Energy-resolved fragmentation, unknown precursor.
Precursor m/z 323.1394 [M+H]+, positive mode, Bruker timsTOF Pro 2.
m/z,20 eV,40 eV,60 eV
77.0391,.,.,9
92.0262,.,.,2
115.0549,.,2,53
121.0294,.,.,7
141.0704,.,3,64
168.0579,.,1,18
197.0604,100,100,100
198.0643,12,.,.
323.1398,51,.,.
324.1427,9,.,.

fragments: 197.0604 C13H9O2+, 168.0579 C12H8O+, 141.0704 C11H9+
formula: C19H18N2O3
smiles: N#CCC1(O)CCN(C(=O)c2ccccc2Oc2ccccc2)C1
